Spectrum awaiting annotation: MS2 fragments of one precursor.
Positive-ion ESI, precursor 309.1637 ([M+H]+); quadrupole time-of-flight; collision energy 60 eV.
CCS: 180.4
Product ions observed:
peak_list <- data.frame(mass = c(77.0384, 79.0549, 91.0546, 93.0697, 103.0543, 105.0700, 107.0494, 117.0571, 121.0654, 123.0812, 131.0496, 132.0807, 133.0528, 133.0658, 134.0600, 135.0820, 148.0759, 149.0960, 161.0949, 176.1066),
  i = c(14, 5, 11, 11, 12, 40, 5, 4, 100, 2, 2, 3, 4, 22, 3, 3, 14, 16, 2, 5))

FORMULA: C16H24N2O2S
SMILES: CCOc1ccc2c(c1)CN(C(=O)C(N)CCSC)CC2
